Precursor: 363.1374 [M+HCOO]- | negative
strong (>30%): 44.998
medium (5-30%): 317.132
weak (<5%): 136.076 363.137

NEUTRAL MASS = 318.1402
FORMULA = C17H22N2O2S
SMILES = CCOc1ccc(NC(=O)NCC(C)(C)c2ccsc2)cc1
INSTRUMENT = Orbitrap ID-X
COLLISION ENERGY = NCE 15%
